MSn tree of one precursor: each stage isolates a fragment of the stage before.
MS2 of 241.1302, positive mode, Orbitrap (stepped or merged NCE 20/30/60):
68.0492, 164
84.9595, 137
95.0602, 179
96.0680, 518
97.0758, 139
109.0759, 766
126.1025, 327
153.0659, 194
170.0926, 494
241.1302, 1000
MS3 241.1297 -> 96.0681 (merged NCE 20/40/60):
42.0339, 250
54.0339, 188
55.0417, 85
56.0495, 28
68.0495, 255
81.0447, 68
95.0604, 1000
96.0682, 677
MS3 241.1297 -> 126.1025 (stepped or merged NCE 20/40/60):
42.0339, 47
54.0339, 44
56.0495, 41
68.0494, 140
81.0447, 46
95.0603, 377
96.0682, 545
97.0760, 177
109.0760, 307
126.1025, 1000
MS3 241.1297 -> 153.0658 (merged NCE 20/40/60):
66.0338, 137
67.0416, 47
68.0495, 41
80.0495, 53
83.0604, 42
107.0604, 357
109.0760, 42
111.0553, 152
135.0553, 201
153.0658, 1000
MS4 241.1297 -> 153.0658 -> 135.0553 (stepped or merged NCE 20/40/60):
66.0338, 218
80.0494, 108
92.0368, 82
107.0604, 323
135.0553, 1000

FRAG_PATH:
C10H17N4O3+ -(C5H9N2O3)-> C5H8N2+
C10H17N4O3+ -(C4H5NO3)-> C6H12N3+
C10H17N4O3+ -(C3H8N2O)-> C7H9N2O2+ -(H2O)-> C7H7N2O+
- Fragmented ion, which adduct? [M+H]+
- Candidate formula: C10H16N4O3
- Chemotaxonomic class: Peptidomimetics / Hybrid peptides
- Pathway, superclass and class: Amino acids and Peptides; Small peptides; Dipeptides
- What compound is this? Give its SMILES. Cn1cncc1CC(NC(=O)CCN)C(=O)O
- What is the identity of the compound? Anserine
